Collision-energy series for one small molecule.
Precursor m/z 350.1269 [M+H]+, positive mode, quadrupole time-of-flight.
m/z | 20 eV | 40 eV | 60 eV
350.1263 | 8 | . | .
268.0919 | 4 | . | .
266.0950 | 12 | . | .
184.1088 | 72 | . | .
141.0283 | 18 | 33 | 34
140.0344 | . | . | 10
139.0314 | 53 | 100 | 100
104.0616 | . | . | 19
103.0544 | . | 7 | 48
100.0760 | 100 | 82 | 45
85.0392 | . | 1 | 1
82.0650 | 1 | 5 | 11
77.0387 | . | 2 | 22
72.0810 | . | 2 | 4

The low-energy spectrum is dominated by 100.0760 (C5H10NO+), the high-energy spectrum by 139.0314 (C8H8Cl+).
{"fragments": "266.0950 C14H17ClNO2+, 184.1088 C8H14N3O2+, 139.0314 C8H8Cl+, 103.0544 C8H7+, 100.0760 C5H10NO+, 82.0650 C5H8N+, 77.0387 C6H5+", "formula": "C17H20ClN3O3", "smiles": "Cc1noc(C2C(C)OCCN2C(=O)Cc2cccc(C)c2Cl)n1", "name": "2-(2-chloro-3-methylphenyl)-1-[(2R,3S)-2-methyl-3-(3-methyl-1,2,4-oxadiazol-5-yl)morpholin-4-yl]ethan-1-one"}
